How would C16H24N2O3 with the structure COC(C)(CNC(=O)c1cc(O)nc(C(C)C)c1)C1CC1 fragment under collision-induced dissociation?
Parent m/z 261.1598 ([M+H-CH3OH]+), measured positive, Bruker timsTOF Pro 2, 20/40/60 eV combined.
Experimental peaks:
77.0391:11[C6H5+] 79.0553:4[C6H7+] 81.0706:6[C6H9+] 91.0540:6 93.0713:13[C7H9+] 108.0817:6[C7H10N+] 136.0766:17[C8H10NO+] 164.0715:100[C9H10NO2+] 191.0823:12[C10H11N2O2+] 233.1653:2[C14H21N2O+] 261.1598:32[C15H21N2O2+]
CCS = 168.7
